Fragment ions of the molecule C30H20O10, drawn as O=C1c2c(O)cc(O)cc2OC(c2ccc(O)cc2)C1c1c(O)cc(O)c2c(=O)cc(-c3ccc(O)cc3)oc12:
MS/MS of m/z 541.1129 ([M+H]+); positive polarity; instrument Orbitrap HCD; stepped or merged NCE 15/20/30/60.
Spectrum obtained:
- Tall, >30%: 387.0862 [C23H15O6+]; 541.1129 [C30H21O10+]
- Medium, 5-30%: 121.0282 [C7H5O2+]; 241.0495 [C14H9O4+]; 269.0444 [C15H9O5+]; 359.0909 [C22H15O5+]; 389.1021 [C23H17O6+]; 415.0817 [C24H15O7+]
